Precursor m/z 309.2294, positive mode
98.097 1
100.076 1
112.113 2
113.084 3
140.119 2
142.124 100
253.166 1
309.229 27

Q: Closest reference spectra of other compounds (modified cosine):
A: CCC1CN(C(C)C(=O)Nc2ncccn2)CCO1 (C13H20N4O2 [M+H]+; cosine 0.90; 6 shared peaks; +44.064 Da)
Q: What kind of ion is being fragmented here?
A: [M+H]+
Q: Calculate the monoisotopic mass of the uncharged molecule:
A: 308.2212
Q: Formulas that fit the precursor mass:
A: C9H28N10S (+0.7 ppm), C14H33N2O3P (-2.5 ppm), C16H28N4O2 (+2.9 ppm), C11H26F2N8 (-8.8 ppm); 10 CHNOPSFCl formulas within 10 ppm
Q: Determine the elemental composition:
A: C16H28N4O2
Q: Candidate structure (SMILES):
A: CCC1CN(C(C)C(=O)Nc2ccnn2C(C)CC)CCO1
Q: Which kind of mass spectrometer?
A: Bruker timsTOF Pro 2
Q: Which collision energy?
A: stepped 20/40/60 eV
Q: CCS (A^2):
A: 177.3
